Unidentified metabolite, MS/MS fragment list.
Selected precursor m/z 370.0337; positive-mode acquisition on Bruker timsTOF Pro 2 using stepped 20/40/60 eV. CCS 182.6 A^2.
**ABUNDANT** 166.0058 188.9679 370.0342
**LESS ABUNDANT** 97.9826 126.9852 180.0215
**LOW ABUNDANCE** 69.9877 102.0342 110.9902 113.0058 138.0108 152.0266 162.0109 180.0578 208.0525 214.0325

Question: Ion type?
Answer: [M+H]+
Question: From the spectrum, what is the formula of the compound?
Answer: C16H16ClNO3S2
Question: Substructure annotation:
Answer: amide; benzene ring; thiophene; aryl chloride
Question: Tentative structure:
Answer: CS(=O)(=O)c1ccc(C(=O)N2CCCCc3cc(Cl)ccc32)s1
